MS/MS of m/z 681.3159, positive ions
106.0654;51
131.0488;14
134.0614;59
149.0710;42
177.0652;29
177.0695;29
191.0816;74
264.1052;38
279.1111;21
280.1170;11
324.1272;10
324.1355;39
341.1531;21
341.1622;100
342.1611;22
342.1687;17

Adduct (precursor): [2M+H]+. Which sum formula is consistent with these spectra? C18H20N4O3. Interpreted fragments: 341.1622 C18H21N4O3+; 324.1355 C18H18N3O3+; 191.0816 C10H11N2O2+; 177.0652 C9H9N2O2+; 149.0710 C8H9N2O+; 134.0614 C8H8NO+; 131.0488 C9H7O+; 106.0654 C7H8N+. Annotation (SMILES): NC(=O)NC(CC(=O)NC(C(N)=O)c1ccccc1)c1ccccc1. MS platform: Bruker timsTOF Pro 2. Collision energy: stepped 20/40/60 eV. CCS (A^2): 258.5.
